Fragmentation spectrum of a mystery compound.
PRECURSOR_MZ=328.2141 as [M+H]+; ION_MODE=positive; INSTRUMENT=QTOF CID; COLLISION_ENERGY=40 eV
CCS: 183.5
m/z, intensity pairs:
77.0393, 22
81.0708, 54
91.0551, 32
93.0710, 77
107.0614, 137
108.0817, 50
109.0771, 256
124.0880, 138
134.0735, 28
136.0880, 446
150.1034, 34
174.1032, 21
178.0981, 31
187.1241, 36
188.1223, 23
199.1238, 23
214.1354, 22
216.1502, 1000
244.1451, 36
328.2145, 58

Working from [M+H]+: M = 328.2141 - 1.0073 = 327.2068 Da.
Even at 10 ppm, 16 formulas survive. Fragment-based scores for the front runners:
C15H26FN5O2 -0.7 ppm, 54%
C16H30N3O2P -2.3 ppm, 54%
C18H25N5O +2.8 ppm, 100%
C17H30ClN3O -2.8 ppm, 53%
C15H29N5OS -7.5 ppm, 54%
C18H25N5O explains the most fragment signal, so it is taken as the formula (+2.8 ppm, 9 rings plus double bonds).
Interpreting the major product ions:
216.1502 C13H18N3+, loss of C5H8N2O
136.0880 C7H10N3+, loss of C11H16N2O
124.0880 C6H10N3+, loss of C12H16N2O
109.0771 C6H9N2+, loss of C12H17N3O
107.0614 C6H7N2+, loss of C12H19N3O
93.0710 C7H9+, loss of C11H17N5O
81.0708 C6H9+, loss of C12H17N5O
Putative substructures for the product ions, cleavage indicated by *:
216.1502 *C12CCCC1CN(c1nc(C)cnc1C)C2
124.0880 *N(*)c1nc(C)cnc1C
109.0771 *c1nc(C)cnc1C
107.0614 *c1nc(C)cnc1C
Pretty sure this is Cc1cnc(C)c(N2CC3CCCC3(c3nc(C(C)C)no3)C2)n1 - formula checks out as C18H25N5O.
